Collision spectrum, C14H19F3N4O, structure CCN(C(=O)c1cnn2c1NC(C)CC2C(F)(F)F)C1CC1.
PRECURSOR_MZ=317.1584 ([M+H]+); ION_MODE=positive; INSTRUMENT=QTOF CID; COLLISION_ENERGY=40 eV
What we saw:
+++, > 30 %: m/z 136.0512 [C6H6N3O+]; 232.0699 [C9H9F3N3O+]
++, 5–30 %: m/z 86.0977 [C5H12N+]; 94.0412; 206.0908 [C8H11F3N3+]; 216.0748 [C9H9F3N3+]; 234.0857 [C9H11F3N3O+]; 244.0699 [C10H9F3N3O+]
+, ≤ 5 %: m/z 98.0221; 207.0747; 221.1403 [C11H17N4O+]; 317.1596 [C14H20F3N4O+]
